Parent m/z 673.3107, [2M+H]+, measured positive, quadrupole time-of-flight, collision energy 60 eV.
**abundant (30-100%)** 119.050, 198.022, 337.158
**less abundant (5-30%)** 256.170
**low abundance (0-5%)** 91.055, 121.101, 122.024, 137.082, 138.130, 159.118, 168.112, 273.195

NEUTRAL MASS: 336.1508
PRECURSOR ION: C34H49N4O6S2+
FORMULA: C17H24N2O3S
SMILES: NS(=O)(=O)Cc1cccc(C(=O)N2CCCC2C2CCCC2)c1
